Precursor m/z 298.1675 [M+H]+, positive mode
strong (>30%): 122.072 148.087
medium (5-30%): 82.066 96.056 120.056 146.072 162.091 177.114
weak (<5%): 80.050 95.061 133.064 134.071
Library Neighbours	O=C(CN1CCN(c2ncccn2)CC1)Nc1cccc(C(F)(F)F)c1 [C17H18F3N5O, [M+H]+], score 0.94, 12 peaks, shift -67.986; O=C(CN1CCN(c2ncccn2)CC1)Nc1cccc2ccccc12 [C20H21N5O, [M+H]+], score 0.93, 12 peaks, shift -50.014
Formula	C16H19N5O
Smiles	O=C(CN1CCN(c2ncccn2)CC1)Nc1ccccc1
Instrument	Bruker timsTOF Pro 2
Collision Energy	40 eV
